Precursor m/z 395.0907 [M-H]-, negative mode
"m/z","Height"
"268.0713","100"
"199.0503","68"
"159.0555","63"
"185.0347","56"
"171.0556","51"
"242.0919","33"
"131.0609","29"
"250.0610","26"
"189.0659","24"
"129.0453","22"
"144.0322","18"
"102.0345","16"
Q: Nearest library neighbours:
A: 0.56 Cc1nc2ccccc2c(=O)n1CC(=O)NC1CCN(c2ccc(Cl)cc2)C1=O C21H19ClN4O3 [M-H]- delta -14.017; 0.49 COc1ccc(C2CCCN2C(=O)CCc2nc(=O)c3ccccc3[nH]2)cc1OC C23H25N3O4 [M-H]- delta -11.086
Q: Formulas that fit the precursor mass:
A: C17H21Cl2F3N2O (-0.8 ppm), C13H14ClFN10O2 (+1.5 ppm), C20H17ClN4O3 (-2.4 ppm), C12H19Cl2FN8O2 (-3.1 ppm); 107 CHNOPSFCl formulas within 5 ppm
Q: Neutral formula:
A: C20H17ClN4O3
Q: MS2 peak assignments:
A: 268.0713 C14H10N3O3-; 250.0610 C14H8N3O2-; 242.0919 C13H12N3O2-; 199.0503 C11H7N2O2-; 185.0347 C10H5N2O2-; 171.0556 C10H7N2O-; 159.0555 C9H7N2O-; 131.0609 C8H7N2-
Q: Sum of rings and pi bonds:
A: 14
Q: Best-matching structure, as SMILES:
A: n1(CC(=O)Nc2ccc(Cl)cc2)c(=O)cnc2cc(C(=O)NC3CC3)ccc21
Q: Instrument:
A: Orbitrap ID-X, MSn scans merged into one pseudo-MS2
Q: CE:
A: NCE 20/30/40/60 merged
